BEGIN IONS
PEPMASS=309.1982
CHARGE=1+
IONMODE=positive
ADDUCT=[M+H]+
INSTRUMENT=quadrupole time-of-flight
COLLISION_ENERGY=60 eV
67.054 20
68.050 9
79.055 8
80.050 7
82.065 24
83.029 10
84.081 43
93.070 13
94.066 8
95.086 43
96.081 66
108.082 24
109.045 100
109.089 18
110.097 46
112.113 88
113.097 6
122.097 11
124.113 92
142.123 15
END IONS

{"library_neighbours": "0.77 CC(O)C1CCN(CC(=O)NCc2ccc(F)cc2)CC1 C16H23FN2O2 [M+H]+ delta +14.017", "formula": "C17H25FN2O2", "diagnostic_ions": "109.045 = fluorobenzyl", "smiles": "CN(Cc1ccccc1F)C(=O)CN1CCCC1C(C)(C)O"}
